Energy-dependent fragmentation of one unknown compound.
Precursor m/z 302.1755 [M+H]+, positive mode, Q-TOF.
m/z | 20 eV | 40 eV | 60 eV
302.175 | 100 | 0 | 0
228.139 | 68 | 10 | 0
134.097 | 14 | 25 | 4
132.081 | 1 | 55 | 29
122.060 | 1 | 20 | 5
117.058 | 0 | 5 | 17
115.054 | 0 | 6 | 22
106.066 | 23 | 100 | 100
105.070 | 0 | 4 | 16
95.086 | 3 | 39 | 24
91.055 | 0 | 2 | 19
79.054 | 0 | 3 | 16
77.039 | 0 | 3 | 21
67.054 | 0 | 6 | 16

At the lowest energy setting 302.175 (C18H24NO3+) is the base peak; at the highest, 106.066 (C7H8N+) is.
fragments: 228.139 C15H18NO+, 134.097 C9H12N+, 132.081 C9H10N+, 122.060 C7H8NO+, 117.058 C8H7N+, 115.054 C9H7+, 106.066 C7H8N+, 105.070 C8H9+
formula: C18H23NO3
smiles: CC(Cc1ccc(NC(=O)C2CCC=CCC2)cc1)C(=O)O
name: 3-[4-(cyclohept-4-ene-1-amido)phenyl]-2-methylpropanoic acid
